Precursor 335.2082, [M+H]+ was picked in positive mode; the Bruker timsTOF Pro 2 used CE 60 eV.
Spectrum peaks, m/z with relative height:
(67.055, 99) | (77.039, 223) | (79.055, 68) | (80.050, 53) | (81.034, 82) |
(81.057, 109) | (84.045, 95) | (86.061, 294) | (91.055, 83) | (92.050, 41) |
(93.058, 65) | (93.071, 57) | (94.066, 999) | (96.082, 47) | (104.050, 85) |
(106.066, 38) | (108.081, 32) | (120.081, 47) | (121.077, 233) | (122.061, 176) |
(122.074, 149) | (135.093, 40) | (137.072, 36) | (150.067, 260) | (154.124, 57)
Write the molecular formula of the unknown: C17H26N4O3. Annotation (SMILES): COC1CCCC1C1COCCN1C(=O)C1CCCc2[nH]nnc21.
